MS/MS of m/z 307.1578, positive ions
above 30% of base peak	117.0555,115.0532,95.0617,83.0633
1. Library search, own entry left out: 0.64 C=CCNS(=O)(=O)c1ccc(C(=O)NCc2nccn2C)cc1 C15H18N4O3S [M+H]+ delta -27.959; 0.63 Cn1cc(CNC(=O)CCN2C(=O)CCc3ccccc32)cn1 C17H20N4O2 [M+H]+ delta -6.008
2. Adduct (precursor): [M+H]+
3. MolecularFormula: C15H19FN4O2
4. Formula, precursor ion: C15H20FN4O2+
5. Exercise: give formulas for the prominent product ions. 115.0532 C9H7+
6. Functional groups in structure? alcohol; urea; benzene ring; pyrazole; aryl fluoride
7. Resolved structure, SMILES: CC(O)C(NC(=O)NCc1cnn(C)c1)c1ccccc1F
8. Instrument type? Bruker timsTOF Pro 2
9. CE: 60 eV
10. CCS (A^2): 165.5
